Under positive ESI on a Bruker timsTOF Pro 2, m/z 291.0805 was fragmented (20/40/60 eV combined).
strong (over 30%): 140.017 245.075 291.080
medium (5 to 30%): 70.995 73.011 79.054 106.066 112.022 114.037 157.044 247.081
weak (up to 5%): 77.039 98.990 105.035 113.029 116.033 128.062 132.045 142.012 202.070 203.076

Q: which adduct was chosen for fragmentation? [M+H]+. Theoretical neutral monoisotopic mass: 290.0725. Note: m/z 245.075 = C13H13N2OS+. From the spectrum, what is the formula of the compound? C14H14N2O3S. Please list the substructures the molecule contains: carboxylic acid; amide; benzene ring; thiazole. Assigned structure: Cc1nc(C)c(C(=O)NC(C(=O)O)c2ccccc2)s1. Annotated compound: (2S)-2-[(2,4-dimethyl-1,3-thiazol-5-yl)formamido]-2-phenylacetic acid.
